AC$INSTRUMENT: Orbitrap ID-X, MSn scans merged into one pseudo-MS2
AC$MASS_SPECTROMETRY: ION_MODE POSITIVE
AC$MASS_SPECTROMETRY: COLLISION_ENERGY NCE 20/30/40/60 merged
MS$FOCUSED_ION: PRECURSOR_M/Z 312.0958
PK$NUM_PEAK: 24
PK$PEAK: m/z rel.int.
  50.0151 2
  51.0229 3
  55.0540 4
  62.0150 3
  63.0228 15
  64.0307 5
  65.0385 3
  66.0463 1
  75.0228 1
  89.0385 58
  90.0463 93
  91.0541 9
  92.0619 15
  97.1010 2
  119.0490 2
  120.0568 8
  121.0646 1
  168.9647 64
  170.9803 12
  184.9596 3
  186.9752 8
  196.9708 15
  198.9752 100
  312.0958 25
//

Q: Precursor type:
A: [M+H]+
Q: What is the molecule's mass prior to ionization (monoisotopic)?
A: 311.0885
Q: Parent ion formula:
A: C15H23BrNO+
Q: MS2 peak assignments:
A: 198.9752 C8H8BrO+; 168.9647 C7H6Br+; 92.0619 C7H8+; 90.0463 C7H6+; 89.0385 C7H5+
Q: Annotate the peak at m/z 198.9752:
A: C8H8BrO+
Q: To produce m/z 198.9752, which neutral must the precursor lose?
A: C7H15N
Q: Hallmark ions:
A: 91.0541 = benzyl/tropylium
Q: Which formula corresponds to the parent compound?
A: C15H22BrNO
Q: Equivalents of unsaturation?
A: 5
Q: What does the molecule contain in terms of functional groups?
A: methoxy, secondary amine, benzene ring, aryl bromide
Q: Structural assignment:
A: COc1ccc(Br)cc1CNC1CCCCC1C
Q: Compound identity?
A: N-(5-bromo-2-methoxybenzyl)-2-methylcyclohexanamine
